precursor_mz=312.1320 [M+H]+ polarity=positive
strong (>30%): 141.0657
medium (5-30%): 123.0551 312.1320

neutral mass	311.1245
formula	C15H16F3N3O
smiles	Cc1cc(C(=O)NCCc2ccc(C(F)(F)F)cc2)nn1C
instrument	Orbitrap ID-X
collision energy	NCE 20
